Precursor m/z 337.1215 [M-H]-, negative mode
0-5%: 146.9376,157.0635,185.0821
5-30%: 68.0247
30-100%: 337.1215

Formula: C19H19ClN4
Rdbe: 12
Smiles: Clc1cccc(C2(CNC(c3ccccc3)c3ncn[nH]3)CC2)c1
Instrument: Orbitrap ID-X
Collision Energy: 20% (normalized)
